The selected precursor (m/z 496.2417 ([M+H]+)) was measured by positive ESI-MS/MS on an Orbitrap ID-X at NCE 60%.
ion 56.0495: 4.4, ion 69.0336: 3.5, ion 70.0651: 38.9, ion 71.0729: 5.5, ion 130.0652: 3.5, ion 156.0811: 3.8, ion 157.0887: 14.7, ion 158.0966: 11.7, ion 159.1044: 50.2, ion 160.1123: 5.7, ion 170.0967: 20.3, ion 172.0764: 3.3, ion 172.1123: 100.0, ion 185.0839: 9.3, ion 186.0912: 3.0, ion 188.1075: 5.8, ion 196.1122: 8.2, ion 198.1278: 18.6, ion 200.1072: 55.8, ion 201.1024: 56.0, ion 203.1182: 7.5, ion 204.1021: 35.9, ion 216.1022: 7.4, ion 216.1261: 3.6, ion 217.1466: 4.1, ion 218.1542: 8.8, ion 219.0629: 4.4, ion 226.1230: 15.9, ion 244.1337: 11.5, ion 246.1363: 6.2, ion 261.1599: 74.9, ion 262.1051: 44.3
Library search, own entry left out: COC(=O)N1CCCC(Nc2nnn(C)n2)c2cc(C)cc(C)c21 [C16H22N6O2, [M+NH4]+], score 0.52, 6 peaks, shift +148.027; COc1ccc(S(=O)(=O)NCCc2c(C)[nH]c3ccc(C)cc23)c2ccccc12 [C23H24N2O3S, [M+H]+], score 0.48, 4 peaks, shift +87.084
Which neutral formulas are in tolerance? C25H32F3N3O4 (-0.1 ppm), C14H35ClFN9O7 (+2.5 ppm), C22H34ClN7O4 (-3.3 ppm), C30H38ClNOS (-3.7 ppm); 109 CHNOPSFCl formulas within 5 ppm
Identify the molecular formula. C25H32F3N3O4
Fragment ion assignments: 261.1599 C15H21N2O2+, 201.1024 C12H13N2O+, 200.1072 C13H14NO+, 172.1123 C12H14N+, 159.1044 C11H13N+
Structure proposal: CC(Cc1cc2c(c(C(N)=O)c1)N(CCCO)CC2)NCCOc1ccccc1OCC(F)(F)F
Name: Silodosin
